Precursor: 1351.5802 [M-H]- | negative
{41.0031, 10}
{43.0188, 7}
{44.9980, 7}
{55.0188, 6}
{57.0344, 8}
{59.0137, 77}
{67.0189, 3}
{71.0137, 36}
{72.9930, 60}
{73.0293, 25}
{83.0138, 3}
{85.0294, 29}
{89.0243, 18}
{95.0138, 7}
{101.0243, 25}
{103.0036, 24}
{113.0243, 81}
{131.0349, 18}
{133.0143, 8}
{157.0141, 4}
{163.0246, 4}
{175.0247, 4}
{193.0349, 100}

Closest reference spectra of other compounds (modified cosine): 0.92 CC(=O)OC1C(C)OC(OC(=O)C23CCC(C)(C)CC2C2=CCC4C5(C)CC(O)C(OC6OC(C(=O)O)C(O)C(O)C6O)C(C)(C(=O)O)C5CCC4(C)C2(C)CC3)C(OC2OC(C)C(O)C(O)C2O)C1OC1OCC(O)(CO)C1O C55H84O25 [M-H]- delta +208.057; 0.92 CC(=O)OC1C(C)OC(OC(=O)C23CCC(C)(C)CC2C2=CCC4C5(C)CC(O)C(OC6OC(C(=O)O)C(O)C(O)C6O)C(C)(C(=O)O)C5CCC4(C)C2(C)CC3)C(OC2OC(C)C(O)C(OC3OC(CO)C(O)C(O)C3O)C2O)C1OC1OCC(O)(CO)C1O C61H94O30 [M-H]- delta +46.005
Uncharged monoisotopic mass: 1352.5885
Molecular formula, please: C62H96O32
Which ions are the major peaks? 193.0349 C6H9O7-; 113.0243 C5H5O3-; 59.0137 C2H3O2-
List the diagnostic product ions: 113.0243 = hexuronic-acid or hexose ring fragment, 59.0137 = acetate or sugar cross-ring ion
Class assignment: Lipids and lipid-like molecules > Prenol lipids > Terpene glycosides
Structure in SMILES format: CC(=O)OC1C(C)OC(OC(=O)C23CCC4(C)C(=CCC5C6(C)CC(O)C(OC7OC(C(=O)O)C(O)C(O)C7O)C(C)(C(=O)O)C6CCC54C)C2CC(C)(C)CC3O)C(OC2OC(C)C(O)C(OC3OC(CO)C(O)C(O)C3O)C2O)C1OC1OC(CO)C(O)C(O)C1O
Which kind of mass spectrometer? Orbitrap ID-X, MSn scans merged into one pseudo-MS2
Energy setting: NCE 20/30/40/45/60 merged
